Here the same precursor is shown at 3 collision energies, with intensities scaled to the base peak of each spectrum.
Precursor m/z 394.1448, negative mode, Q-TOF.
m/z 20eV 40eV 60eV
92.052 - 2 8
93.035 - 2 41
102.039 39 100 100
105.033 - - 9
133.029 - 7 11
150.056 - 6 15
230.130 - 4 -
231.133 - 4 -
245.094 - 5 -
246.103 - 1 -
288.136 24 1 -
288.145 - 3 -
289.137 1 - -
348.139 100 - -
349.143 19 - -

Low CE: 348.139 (C17H22N3O3S-) most intense. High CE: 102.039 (C4H8NS-) most intense.
- So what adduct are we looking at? [M+HCOO]-
- Which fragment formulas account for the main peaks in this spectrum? 348.139 C17H22N3O3S-, 288.136 C15H18N3O3-, 150.056 C8H8NO2-, 133.029 C8H5O2-, 102.039 C4H8NS-, 93.035 C6H5O-
- Best-fit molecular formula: C17H23N3O3S
- Suggested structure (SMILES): O=C(COc1ccccc1)N1CCC(NC(=O)N2CCSCC2)C1
